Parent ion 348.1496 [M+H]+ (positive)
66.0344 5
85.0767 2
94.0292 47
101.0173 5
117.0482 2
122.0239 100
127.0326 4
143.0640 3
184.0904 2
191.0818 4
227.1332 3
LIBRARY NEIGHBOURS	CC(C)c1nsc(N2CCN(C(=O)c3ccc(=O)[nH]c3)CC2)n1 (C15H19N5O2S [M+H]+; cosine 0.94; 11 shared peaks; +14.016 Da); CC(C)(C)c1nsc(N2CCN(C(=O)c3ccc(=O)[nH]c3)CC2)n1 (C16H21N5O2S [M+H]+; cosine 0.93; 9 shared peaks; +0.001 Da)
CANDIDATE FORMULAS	C11H24F3N5S2 (-0.6 ppm), C16H21N5O2S (+2.1 ppm), C15H26ClN3O2S (-3.2 ppm), C13H27F2NO3S2 (+6.6 ppm), C15H20F3N3O3 (-9.7 ppm); 65 CHNOPSFCl formulas within 10 ppm
FORMULA	C16H21N5O2S
FRAGMENTS	191.0818 C10H11N2O2+; 143.0640 C6H11N2S+; 127.0326 C5H7N2S+; 122.0239 C6H4NO2+; 101.0173 C3H5N2S+; 94.0292 C5H4NO+; 66.0344 C4H4N+
SMILES	CC(C)Cc1nsc(N2CCN(C(=O)c3ccc(=O)[nH]c3)CC2)n1
INSTRUMENT	Bruker timsTOF Pro 2
COLLISION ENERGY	60 eV
CCS	189.2
